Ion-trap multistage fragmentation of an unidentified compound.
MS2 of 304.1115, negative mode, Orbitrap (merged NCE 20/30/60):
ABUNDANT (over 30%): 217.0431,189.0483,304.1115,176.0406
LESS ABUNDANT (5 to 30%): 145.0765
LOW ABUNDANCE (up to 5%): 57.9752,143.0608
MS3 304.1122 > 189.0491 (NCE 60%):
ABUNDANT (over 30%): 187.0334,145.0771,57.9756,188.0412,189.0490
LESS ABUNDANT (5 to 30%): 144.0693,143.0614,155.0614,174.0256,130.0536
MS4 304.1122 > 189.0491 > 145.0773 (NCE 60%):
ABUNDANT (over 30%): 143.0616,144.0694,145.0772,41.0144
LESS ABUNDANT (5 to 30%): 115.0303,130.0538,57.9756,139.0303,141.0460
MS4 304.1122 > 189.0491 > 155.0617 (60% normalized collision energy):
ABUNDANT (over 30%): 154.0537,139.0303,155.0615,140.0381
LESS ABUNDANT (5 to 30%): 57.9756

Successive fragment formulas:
C15H18N3O2S- -(C5H9NO2)-> C10H9N2S- -(CS)-> C9H9N2-
C15H18N3O2S- -(C5H9NO2)-> C10H9N2S- -(H2S)-> C10H7N2-
Precursor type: [M-H]-
Predicted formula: C15H19N3O2S
Identify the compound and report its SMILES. Cc1ccc2[nH]c(SCC(=O)N3CCOCC3)nc2c1C
